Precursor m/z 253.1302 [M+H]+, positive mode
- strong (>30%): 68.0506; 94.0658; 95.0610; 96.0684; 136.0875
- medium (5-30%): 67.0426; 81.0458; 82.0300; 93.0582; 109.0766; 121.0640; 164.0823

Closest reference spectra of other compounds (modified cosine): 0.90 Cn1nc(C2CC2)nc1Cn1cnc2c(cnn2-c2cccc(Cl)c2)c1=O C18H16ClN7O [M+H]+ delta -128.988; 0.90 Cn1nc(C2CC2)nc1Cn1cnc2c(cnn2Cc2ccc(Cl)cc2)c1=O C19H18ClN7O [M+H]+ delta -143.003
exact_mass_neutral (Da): 252.1222
What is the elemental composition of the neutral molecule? C11H16N4O3
Formula, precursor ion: C11H17N4O3+
Enter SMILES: CN(CC(=O)O)C(=O)Cc1nc(C2CC2)nn1C
Which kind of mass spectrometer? Bruker timsTOF Pro 2
Collision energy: 60 eV
CCS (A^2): 157.9
